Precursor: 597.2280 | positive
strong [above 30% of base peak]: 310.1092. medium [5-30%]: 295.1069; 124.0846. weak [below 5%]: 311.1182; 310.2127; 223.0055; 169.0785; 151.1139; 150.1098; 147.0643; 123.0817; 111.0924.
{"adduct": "[2M+Na]+", "formula": "C13H21NO4S", "smiles": "COc1cc(S(=O)(=O)NCC(C)C)c(OC)cc1C", "instrument": "Bruker timsTOF Pro 2", "collision_energy": "60 eV", "ccs": "295.4"}
